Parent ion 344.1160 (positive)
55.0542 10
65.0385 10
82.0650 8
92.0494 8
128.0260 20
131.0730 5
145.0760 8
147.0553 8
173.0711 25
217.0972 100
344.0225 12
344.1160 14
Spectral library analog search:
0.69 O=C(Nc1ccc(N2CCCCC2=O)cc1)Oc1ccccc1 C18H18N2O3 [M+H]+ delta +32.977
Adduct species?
[M+H]+
Exact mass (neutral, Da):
343.1088
Formulas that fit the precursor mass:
C18H18ClN3O2 (-0.1 ppm), C11H17F4N5OS (-0.8 ppm), C16H17N5O2S (-4.6 ppm), C10H15FN9O2P (+4.9 ppm); 32 CHNOPSFCl formulas within 5 ppm
From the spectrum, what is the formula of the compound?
C18H18ClN3O2
Ion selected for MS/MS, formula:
C18H19ClN3O2+
Structure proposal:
O=C(Nc1cccc(N2CCCCC2=O)c1)Nc1ccccc1Cl
Instrument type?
Orbitrap ID-X, MSn scans merged into one pseudo-MS2
Which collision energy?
merged NCE 20/30/40/60
